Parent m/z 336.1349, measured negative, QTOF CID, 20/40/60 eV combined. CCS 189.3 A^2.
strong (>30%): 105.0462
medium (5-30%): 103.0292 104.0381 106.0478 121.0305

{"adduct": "[M-H]-", "formula": "C19H19N3O3", "smiles": "c12ccc(C(NC(=O)c3cc(C#N)cn3C)C3CC3)cc1OCCO2"}
